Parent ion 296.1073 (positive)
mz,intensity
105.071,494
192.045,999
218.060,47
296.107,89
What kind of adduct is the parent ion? [M+H]+
Formula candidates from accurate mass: C11H22NO4PS (-2.3 ppm), C13H17N3O3S (+3.3 ppm), C7H17ClF3N5O2 (-7.7 ppm), C10H18F5NOS (-9.8 ppm); 36 CHNOPSFCl formulas within 10 ppm
So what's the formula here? C13H17N3O3S
Connectivity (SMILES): Cc1onc(N)c1S(=O)(=O)N(C)C(C)c1ccccc1
Instrument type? Bruker timsTOF Pro 2
Energy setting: 20 eV
Collision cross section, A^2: 162.1
